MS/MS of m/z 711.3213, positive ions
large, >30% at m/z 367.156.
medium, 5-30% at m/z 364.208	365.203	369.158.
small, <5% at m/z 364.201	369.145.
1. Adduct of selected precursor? [2M+Na]+
2. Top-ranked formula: C18H24N4OS
3. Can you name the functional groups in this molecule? amide; thiophene
4. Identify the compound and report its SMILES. Cc1sc(C(=O)N2CCCN(c3ccc(C)nn3)CC2)cc1CC
5. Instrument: Bruker timsTOF Pro 2
6. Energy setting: 40 eV
7. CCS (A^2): 258.6
